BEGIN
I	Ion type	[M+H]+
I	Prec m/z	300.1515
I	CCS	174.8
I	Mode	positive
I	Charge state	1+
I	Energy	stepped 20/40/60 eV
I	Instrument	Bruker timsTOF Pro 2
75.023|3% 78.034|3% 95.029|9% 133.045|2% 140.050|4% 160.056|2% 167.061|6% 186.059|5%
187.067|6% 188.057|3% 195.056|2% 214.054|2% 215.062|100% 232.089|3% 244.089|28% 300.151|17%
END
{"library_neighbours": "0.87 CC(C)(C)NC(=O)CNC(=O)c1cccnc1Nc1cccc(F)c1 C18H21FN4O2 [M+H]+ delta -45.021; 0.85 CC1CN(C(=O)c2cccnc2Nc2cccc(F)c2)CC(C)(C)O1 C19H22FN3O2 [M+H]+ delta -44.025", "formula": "C17H18FN3O", "fragments": "244.089 C13H11FN3O+, 215.062 C12H8FN2O+, 95.029 C6H4F+", "smiles": "CC1(C)CCN1C(=O)c1cccnc1Nc1cccc(F)c1"}
